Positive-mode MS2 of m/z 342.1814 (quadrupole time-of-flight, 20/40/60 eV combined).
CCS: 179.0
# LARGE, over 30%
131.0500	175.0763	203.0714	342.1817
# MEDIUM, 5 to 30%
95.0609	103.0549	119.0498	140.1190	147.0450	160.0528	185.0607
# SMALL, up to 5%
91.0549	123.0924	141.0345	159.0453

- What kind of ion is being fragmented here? [M+H]+
- Formula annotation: C19H23N3O3
- Identify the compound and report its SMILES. c1c(C2CC2C(=O)NCCCc2cn[nH]c2C)ccc2c1OCCO2
